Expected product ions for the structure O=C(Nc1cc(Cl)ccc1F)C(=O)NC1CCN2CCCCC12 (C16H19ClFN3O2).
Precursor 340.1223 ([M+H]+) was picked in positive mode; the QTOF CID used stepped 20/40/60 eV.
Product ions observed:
S (>30%): [167.1186; 340.1231]
M (5-30%): [96.0809; 111.0555; 122.0969; 124.1125; 139.0872]
W (<5%): [82.0655]
CCS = 188.2
